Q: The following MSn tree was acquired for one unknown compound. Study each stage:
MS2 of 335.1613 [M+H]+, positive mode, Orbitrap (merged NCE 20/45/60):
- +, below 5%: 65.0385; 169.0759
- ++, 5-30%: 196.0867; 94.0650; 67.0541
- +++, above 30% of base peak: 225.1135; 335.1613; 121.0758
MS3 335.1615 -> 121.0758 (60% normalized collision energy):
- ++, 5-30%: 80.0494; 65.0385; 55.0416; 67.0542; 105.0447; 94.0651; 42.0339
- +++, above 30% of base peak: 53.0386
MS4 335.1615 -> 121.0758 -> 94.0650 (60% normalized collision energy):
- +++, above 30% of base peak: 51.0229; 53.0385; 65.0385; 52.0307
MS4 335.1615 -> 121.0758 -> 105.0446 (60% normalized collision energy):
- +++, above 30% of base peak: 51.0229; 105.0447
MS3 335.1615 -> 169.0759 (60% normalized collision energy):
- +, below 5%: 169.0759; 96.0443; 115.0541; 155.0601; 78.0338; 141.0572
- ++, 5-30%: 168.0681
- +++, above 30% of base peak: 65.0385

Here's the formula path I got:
C18H19N6O+ -(C11H10N4O)-> C7H9N2+ -(CHN)-> C6H8N+
C18H19N6O+ -(C11H10N4O)-> C7H9N2+ -(CH4)-> C6H5N2+
{"formula": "C18H18N6O", "smiles": "c1cncc(-c2nc3c(c(NCc4nc(C5CC5)no4)n2)CCC3)c1"}
